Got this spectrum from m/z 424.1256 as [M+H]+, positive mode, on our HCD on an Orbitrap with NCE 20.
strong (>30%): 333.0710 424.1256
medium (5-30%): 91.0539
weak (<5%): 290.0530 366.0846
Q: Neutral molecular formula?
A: C21H21N5OS2
Q: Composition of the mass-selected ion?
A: C21H22N5OS2+
Q: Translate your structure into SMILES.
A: CC(=O)CSc1nnc(-c2sc3nc(C)cc(C)c3c2N)n1Cc1ccccc1
